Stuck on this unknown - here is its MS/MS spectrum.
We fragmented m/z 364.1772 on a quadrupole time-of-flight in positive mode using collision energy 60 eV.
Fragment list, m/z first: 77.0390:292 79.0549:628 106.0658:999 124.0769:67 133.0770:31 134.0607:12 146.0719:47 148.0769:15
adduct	[M+H]+
formula	C20H21N5O2
smiles	CCc1cccc(C(=O)N2CCOCC2c2ncnn2-c2ccccc2)n1
